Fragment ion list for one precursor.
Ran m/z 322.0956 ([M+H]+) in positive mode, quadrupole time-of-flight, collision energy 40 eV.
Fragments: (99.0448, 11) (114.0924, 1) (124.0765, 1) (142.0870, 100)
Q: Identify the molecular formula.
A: C15H16ClN3O3
Q: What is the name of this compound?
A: 1-{[3-(4-chlorophenyl)-1,2,4-oxadiazol-5-yl]methyl}piperidine-3-carboxylic acid
Q: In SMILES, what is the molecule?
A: O=C(O)C1CCCN(Cc2nc(-c3ccc(Cl)cc3)no2)C1
